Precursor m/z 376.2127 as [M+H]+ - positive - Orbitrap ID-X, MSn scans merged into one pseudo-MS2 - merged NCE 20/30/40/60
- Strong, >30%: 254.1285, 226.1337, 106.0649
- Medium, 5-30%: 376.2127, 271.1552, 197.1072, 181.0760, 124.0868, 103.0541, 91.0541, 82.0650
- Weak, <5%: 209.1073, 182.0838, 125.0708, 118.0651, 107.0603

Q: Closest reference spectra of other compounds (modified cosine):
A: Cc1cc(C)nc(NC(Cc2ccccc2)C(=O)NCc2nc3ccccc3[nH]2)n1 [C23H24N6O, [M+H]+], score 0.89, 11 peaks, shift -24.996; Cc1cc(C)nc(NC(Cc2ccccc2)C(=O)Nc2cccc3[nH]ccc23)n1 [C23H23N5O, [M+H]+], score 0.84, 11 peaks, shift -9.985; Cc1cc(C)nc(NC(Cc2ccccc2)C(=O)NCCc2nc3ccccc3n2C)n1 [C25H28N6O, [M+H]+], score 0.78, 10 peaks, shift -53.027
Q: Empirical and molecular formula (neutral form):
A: C22H25N5O
Q: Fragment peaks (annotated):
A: 254.1285 C15H16N3O+, 226.1337 C14H16N3+, 106.0649 C7H8N+
Q: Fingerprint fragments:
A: 91.0541 = benzyl/tropylium
Q: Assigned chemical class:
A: Carboxylic acids and derivatives / Amino acids, peptides, and analogues
Q: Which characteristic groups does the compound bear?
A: amide; benzene ring; pyridine; pyrimidine
Q: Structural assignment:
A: Cc1cc(C)nc(NC(Cc2ccccc2)C(=O)NCCc2ccncc2)n1
